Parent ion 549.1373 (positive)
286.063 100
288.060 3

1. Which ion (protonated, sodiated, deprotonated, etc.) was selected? [2M+Na]+
2. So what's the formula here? C12H13N3O2S
3. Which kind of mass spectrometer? Bruker timsTOF Pro 2
4. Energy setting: 20 eV
5. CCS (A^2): 224.8
